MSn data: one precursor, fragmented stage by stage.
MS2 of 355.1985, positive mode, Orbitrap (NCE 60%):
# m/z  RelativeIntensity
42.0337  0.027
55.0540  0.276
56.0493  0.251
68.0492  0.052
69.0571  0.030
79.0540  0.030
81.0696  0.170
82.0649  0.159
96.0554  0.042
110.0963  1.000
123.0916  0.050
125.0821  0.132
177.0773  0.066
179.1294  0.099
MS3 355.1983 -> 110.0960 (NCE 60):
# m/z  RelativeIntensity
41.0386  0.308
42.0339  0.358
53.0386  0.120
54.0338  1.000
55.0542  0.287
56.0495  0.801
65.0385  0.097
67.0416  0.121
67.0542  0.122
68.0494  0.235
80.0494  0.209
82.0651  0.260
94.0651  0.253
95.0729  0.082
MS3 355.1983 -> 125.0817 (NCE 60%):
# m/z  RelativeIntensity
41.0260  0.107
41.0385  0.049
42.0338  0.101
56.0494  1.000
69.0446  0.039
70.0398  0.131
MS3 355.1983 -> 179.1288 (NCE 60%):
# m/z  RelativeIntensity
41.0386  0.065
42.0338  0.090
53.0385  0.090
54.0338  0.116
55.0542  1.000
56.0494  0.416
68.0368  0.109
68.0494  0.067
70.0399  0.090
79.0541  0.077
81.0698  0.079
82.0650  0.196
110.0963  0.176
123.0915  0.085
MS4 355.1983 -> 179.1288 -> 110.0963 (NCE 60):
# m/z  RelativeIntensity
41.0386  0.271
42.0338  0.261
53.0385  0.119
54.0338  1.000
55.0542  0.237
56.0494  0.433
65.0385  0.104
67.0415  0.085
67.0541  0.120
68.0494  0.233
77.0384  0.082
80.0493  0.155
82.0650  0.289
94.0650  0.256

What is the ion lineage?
C17H23N8O+ -(C10H11N7O)-> C7H12N+
C17H23N8O+ -(C12H14N4O)-> C5H9N4+
C17H23N8O+ -(C8H8N4O)-> C9H15N4+ -(C2H3N3)-> C7H12N+
{"adduct": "[M+H]+", "formula": "C17H22N8O", "smiles": "Cn1cc(-c2cnc(OC3CCN(CCn4nccn4)CC3)nc2)cn1"}
